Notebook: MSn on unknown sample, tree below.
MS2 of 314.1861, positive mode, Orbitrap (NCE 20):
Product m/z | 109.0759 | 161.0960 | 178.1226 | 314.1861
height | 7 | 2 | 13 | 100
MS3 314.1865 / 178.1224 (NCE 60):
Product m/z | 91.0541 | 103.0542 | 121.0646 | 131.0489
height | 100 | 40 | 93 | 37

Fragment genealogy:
C18H24N3O2+, minus C7H8N2O gives C11H16NO+
{"adduct": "[M+H]+", "formula": "C18H23N3O2", "smiles": "COc1ccc(C2CCN(C(=O)Cc3c(C)n[nH]c3C)C2)cc1"}
